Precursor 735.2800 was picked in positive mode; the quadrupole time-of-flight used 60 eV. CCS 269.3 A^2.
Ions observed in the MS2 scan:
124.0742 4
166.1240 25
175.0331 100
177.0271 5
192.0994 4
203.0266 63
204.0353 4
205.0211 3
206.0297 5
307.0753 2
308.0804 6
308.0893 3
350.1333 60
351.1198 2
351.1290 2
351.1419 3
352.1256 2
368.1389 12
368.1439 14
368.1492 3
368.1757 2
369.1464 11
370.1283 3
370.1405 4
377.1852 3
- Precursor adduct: [2M+H]+
- Composition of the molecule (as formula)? C20H21N3O2S
- SMILES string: CCCOc1ccc(NC(=O)Cc2csc(-c3cccnc3)n2)c(C)c1
- Identify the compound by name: N-(2-methyl-4-propoxyphenyl)-2-[2-(pyridin-3-yl)-1,3-thiazol-4-yl]acetamide
